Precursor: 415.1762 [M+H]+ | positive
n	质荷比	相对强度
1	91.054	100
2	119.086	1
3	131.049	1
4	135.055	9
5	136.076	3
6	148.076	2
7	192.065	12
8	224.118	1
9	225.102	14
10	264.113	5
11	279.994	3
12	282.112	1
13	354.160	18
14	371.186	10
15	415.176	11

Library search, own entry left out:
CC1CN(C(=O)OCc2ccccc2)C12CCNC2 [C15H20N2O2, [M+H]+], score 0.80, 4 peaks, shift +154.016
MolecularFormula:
C24H22N4O3
Which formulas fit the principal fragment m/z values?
371.186 C23H23N4O+; 192.065 C10H10NO3+; 91.054 C7H7+
Are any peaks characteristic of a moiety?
91.054 = benzyl/tropylium
Canonical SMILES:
CC(NC(=O)OCc1ccccc1)c1ccc(C(=O)Nc2ccnc3[nH]ccc23)cc1
Instrument:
Orbitrap ID-X
CE:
NCE 30%
